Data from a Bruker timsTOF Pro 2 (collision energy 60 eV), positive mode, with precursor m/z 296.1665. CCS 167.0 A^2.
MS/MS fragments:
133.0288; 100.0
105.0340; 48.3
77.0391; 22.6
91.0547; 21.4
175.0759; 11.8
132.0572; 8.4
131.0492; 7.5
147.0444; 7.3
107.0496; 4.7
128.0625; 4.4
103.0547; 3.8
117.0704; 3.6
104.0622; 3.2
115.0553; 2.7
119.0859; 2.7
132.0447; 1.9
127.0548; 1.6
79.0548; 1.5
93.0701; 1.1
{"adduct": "[M+H]+", "formula": "C16H22FNO3", "groups": "amide, alcohol, benzene ring", "smiles": "CC(CO)(CCF)NC(=O)c1cccc2c1OC(C)(C)C2", "name": "N-(4-fluoro-1-hydroxy-2-methylbutan-2-yl)-2,2-dimethyl-2,3-dihydro-1-benzofuran-7-carboxamide"}
